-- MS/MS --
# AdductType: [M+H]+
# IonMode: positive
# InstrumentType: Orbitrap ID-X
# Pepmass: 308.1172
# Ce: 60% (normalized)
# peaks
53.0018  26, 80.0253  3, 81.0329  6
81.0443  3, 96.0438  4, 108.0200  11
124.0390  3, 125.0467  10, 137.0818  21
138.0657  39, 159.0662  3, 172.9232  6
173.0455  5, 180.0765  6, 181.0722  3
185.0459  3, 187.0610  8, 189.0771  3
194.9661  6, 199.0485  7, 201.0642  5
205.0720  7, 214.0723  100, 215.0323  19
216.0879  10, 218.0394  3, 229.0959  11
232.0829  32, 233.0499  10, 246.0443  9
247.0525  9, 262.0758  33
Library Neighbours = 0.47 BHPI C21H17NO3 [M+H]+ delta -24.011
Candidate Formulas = C13H17N5O2S (-1.2 ppm), C11H11F2N9 (-2.0 ppm), C14H23Cl2NO2 (-2.2 ppm); 21 CHNOPSFCl formulas within 5 ppm
Formula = C13H17N5O2S
Smiles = CCOC(=O)c1cnc(SC)nc1Nc1cc(C)nn1C
